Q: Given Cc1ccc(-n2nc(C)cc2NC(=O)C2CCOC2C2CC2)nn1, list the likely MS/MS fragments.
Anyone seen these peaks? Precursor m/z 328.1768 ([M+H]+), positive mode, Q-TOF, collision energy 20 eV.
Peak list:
Large (>30%): 190.1092 216.0885 | Medium (5-30%): 139.0758 328.1777 | Small (<5%): 95.0860 218.1293 242.1404 310.1664
